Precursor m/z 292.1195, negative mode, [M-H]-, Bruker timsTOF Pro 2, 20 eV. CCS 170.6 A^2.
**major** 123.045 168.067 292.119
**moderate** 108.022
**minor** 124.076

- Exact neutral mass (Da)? 293.1263
- Elemental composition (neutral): C15H19NO5
- What's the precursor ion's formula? C15H18NO5-
- Please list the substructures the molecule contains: carboxylic acid, amide, methoxy, benzene ring
- Annotated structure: COc1cccc(OC(C)CNC(=O)C2CC2C(=O)O)c1
- Identified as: 2-{[2-(3-methoxyphenoxy)propyl]carbamoyl}cyclopropane-1-carboxylic acid
